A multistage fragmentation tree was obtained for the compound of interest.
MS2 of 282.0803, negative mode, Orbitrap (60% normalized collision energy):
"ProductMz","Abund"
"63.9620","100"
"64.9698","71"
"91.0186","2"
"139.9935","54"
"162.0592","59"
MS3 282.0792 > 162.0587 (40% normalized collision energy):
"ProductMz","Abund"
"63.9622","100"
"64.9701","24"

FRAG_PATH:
C13H16NO4S- -(C7H4O2)-> C6H12NO2S-
Ionized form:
[M-H]-
Formula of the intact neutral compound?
C13H17NO4S
Top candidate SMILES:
CC1CCN(S(=O)(=O)c2ccc(C(=O)O)cc2)CC1
